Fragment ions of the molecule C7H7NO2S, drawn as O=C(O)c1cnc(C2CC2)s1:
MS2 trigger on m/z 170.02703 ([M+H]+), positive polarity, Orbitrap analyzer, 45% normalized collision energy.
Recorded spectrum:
|| Peak m/z || Height (%) || label ||
|| 41.03842 || 3 || C3H5+ ||
|| 44.97918 || 4 ||  ||
|| 54.03356 || 8 ||  ||
|| 57.98692 || 4 ||  ||
|| 58.99471 || 100 ||  ||
|| 65.03825 || 3 ||  ||
|| 68.04913 || 6 ||  ||
|| 70.02837 || 3 ||  ||
|| 80.04909 || 4 ||  ||
|| 85.01029 || 25 ||  ||
|| 86.00550 || 15 || C3H4NS+ ||
|| 93.05695 || 6 ||  ||
|| 97.01029 || 3 ||  ||
|| 98.00553 || 88 || C4H4NS+ ||
|| 116.01613 || 10 || C4H6NOS+ ||
|| 124.02115 || 7 || C6H6NS+ ||
|| 126.03685 || 51 || C6H8NS+ ||
|| 141.99543 || 8 || C5H4NO2S+ ||
|| 170.02686 || 16 || C7H8NO2S+ ||
